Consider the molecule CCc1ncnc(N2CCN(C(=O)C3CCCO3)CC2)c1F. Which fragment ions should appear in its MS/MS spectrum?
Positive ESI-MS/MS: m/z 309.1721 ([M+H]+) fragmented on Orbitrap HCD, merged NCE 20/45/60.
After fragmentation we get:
#1 [41.039,3%] <C3H5+>
#2 [43.054,3%] <C3H7+>
#3 [70.065,11%] <C4H8N+>
#4 [71.049,49%] <C4H7O+>
#5 [98.060,39%] <C5H8NO+>
#6 [126.058,2%] <C6H7FN2+>
#7 [127.066,2%] <C6H8FN2+>
#8 [141.082,12%]
#9 [142.077,8%] <C6H9FN3+>
#10 [148.087,3%] <C8H10N3+>
#11 [168.093,20%] <C8H11FN3+>
#12 [168.102,8%] <C9H14NO2+>
#13 [211.136,26%] <C10H16FN4+>
#14 [309.174,100%]
